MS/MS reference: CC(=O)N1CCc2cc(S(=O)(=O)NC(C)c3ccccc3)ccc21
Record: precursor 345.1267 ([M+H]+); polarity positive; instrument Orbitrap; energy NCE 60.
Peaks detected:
87.026,0.025
91.054,0.021 = C7H7+
105.069,0.169 = C8H9+
118.065,1.000 = C8H8N+
119.073,0.476 = C8H9N+
120.080,0.058 = C8H10N+
134.059,0.040 = C8H8NO+
160.075,0.038 = C10H10NO+
